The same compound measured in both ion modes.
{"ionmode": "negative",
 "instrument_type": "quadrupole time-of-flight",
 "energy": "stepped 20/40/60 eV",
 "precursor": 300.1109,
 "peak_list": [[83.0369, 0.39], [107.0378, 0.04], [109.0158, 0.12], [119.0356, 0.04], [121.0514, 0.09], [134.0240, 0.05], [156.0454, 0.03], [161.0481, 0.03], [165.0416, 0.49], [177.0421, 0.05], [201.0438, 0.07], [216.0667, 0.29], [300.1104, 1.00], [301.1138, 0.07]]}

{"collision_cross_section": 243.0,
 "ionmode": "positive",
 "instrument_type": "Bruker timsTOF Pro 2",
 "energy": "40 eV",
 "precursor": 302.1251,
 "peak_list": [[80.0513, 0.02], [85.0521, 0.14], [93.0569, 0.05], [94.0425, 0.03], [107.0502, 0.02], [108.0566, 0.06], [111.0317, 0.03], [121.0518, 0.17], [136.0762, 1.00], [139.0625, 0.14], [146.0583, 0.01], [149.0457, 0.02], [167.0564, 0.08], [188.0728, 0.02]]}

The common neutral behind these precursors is 301.1182 from 300.1109 as [M-H]-, 301.1178 from 302.1251 as [M+H]+.
Formula	C14H15N5O3
Fragments	from the [M+H]+ precursor, 167.0564 C6H7N4O2+; 139.0625 C5H7N4O+; 136.0762 C8H10NO+; 121.0518 C5H5N4+; 85.0521 C2H5N4+
Smiles	COc1ccc(N2CC(C(=O)Nc3nnc[nH]3)CC2=O)cc1
